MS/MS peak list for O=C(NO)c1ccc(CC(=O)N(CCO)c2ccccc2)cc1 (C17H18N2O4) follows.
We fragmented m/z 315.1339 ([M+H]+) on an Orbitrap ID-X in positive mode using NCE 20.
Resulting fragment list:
DOMINANT (over 30%): [138.0913,120.0807]
INTERMEDIATE (5 to 30%): [222.0762,150.0549,145.0285]
MINOR (up to 5%): [315.1341,282.1127,135.0804,132.0444]
